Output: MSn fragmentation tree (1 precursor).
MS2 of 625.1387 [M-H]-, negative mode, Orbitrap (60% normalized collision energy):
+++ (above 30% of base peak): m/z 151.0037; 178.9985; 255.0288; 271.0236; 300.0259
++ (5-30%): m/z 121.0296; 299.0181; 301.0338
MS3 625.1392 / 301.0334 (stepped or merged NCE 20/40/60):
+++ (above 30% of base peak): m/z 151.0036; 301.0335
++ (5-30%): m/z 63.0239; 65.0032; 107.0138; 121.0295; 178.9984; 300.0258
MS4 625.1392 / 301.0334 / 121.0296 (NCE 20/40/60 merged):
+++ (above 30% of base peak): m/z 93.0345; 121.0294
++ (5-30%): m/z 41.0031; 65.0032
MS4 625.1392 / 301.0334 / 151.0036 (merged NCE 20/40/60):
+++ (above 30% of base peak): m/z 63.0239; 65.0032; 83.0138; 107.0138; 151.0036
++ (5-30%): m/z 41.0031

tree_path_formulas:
C27H29O17-, minus C12H20O10 gives C15H9O7-, minus C8H4O5 gives C7H5O2-
{"formula": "C27H30O17", "np_class": "Shikimates and Phenylpropanoids; Flavonoids", "name": "Quercetin 3,4'-diglucoside", "smiles": "O=c1c(OC2OC(CO)C(O)C(O)C2O)c(-c2ccc(OC3OC(CO)C(O)C(O)C3O)c(O)c2)oc2cc(O)cc(O)c12", "main_family": "Amaryllidaceae"}
